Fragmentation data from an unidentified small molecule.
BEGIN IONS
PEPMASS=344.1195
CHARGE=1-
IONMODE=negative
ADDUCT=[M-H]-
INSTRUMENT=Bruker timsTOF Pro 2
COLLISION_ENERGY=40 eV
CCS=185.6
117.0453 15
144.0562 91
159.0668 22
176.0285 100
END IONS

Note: [M-H]- assumed; M = 344.1195 + 1.0073 = 345.1268 Da.
There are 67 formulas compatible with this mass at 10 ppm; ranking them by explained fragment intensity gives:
C11H14F3N9O -1.6 ppm, 100%
C16H19N5O2S +2.4 ppm, 100%
C13H18ClF2N7 -3.6 ppm, 100%
Coverage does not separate C16H19N5O2S from C11H14F3N9O; the formula is C16H19N5O2S (+2.4 ppm, RDBE 10).
With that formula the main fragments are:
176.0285 C8H6N3S-, loss of C8H12N2O2
117.0453 C7H5N2-, loss of C9H13N3O2S
For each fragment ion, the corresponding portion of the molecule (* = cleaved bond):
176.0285 *Sc1nncn1-c1ccccc1
Verdict: 1-cyclopentyl-3-{2-[(4-phenyl-4H-1,2,4-triazol-3-yl)sulfanyl]acetyl}urea, formula C16H19N5O2S, SMILES O=C(CSc1nncn1-c1ccccc1)NC(=O)NC1CCCC1.
